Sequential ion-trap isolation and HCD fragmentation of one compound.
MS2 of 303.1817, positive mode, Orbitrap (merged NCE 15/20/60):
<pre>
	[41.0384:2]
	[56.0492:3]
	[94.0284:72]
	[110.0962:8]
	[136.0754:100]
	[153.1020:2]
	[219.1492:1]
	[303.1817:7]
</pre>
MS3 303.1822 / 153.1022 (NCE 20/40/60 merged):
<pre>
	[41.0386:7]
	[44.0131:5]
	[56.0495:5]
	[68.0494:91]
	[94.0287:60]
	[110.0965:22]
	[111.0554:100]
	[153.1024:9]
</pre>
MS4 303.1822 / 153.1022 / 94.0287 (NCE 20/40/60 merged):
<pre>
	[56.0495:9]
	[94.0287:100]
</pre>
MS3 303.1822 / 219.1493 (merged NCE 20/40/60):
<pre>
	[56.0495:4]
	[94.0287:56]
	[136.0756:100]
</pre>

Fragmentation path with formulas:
C16H23N4O2+, minus C8H10N2O gives C8H13N2O+, minus C3H9N gives C5H4NO+
C16H23N4O2+, minus C3H4N2O gives C13H19N2O+
- Ion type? [M+H]+
- What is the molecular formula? C16H22N4O2
- Resolved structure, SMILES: Cc1nc(C2(NC(=O)c3cccn3C(C)C)CCCC2)no1
